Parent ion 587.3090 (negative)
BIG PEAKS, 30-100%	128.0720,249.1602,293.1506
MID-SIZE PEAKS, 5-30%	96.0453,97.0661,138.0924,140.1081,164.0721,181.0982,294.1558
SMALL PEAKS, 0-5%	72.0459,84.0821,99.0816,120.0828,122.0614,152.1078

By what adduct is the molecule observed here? [2M-H]-. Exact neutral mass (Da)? 294.1580. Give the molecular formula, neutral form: C15H22N2O4. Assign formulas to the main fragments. 293.1506 C15H21N2O4-, 249.1602 C14H21N2O2-, 181.0982 C9H13N2O2-, 140.1081 C8H14NO-, 138.0924 C8H12NO-, 128.0720 C6H10NO2-, 97.0661 C6H9O-, 96.0453 C5H6NO-. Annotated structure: Cc1noc(C)c1CC(C)C(=O)NC(C)(C(=O)O)C1CC1. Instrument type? Bruker timsTOF Pro 2. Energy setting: 60 eV. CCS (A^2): 237.8.
